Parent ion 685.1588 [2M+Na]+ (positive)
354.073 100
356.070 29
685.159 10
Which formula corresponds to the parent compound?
C15H14ClN5O2
Write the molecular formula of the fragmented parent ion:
C30H28Cl2N10NaO4+
For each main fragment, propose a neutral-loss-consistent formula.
354.073 C15H14ClN5NaO2+
Instrument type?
Bruker timsTOF Pro 2
CE:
20 eV
Collision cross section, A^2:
254.1
